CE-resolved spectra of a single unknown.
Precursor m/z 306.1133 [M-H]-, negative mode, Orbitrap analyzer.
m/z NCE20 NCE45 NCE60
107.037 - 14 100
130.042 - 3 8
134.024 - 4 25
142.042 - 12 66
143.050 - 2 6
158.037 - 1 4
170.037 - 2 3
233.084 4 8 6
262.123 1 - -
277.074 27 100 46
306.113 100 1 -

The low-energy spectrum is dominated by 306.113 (C19H16NO3-), the high-energy spectrum by 107.037 (C6H5NO-).
fragments: 277.074 C17H11NO3-; 142.042 C10H6O-; 134.024 C7H4NO2-; 107.037 C6H5NO-
formula: C19H17NO3
smiles: CCOc1ccc(NC(=O)c2cc3ccccc3cc2O)cc1
